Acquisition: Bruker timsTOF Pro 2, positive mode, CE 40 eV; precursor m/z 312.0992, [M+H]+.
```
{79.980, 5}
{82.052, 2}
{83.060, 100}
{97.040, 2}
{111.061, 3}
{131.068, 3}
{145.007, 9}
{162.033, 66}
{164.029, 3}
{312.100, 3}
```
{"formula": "C11H16F3N3O2S", "smiles": "Cn1nccc1S(=O)(=O)NC1CCCC(C(F)(F)F)C1"}
